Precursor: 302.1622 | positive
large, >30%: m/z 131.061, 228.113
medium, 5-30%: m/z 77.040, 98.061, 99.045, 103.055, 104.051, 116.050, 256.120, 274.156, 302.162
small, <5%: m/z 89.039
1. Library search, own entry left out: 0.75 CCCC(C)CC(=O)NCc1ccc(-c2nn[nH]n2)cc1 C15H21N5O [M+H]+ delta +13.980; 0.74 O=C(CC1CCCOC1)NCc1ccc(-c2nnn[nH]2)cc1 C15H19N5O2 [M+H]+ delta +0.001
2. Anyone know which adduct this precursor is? [M+H]+
3. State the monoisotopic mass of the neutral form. 301.1539
4. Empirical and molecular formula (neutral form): C15H19N5O2
5. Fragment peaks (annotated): 256.120 C13H14N5O+; 116.050 C8H6N+; 104.051 C7H6N+; 99.045 C5H7O2+; 98.061 C5H8NO+; 89.039 C7H5+; 77.040 C6H5+
6. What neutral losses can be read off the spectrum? C2H6O (ethanol) to 256.120
7. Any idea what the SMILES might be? CCOC1CC(C(=O)NCc2ccc(-c3nnn[nH]3)cc2)C1
8. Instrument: Bruker timsTOF Pro 2
9. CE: stepped 20/40/60 eV
10. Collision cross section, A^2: 180.6
